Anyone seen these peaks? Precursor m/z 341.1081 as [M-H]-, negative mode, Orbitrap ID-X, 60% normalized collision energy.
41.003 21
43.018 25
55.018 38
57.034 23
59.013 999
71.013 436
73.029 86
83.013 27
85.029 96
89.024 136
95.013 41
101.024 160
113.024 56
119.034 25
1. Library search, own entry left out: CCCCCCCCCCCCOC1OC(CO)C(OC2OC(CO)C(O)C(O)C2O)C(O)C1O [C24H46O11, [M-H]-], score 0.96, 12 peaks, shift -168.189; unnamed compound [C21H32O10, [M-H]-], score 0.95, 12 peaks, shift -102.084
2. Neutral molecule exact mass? 342.1162
3. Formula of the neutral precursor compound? C12H22O11
4. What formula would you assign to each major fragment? 101.024 C4H5O3-, 71.013 C3H3O2-, 59.013 C2H3O2-
5. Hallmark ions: 113.024 = hexuronic-acid or hexose ring fragment; 59.013 = acetate or sugar cross-ring ion
6. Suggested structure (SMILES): OCC1OC(OCC2OC(O)(CO)C(O)C2O)C(O)C(O)C1O
